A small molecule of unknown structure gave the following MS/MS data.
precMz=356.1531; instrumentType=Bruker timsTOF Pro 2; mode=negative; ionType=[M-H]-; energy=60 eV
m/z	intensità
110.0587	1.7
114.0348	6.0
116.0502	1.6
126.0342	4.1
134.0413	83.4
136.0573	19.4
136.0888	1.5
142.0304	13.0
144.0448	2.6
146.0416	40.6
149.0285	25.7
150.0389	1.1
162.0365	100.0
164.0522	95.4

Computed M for [M-H]-: 356.1531 + 1.0073 = 357.1604
Accurate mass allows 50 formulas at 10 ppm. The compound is C18H20FN5O2 (+0.8 ppm, 11 rings plus double bonds).
Main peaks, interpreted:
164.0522 C9H7FNO-, loss of C9H12N4O
162.0365 C9H5FNO-, loss of C9H14N4O
146.0416 C9H5FN-, loss of C9H14N4O2
142.0304 C9H4NO-, loss of C9H15FN4O
136.0573 C8H7FN-, loss of C10H12N4O2
134.0413 C8H5FN-, loss of C10H14N4O2
126.0342 C9H4N-, loss of C9H15FN4O2
114.0348 C8H4N-, loss of C10H15FN4O2
Fragment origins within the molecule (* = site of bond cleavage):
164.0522 *C1CC(=O)Nc2cc(F)ccc21
162.0365 *C1CC(=O)Nc2cc(F)ccc21
142.0304 *c1ccc2c(c1)NC(=O)CC2*
Pretty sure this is O=C1CC(C(=O)NCc2nnc3n2CCCCC3)c2ccc(F)cc2N1 - formula checks out as C18H20FN5O2.
WARNING: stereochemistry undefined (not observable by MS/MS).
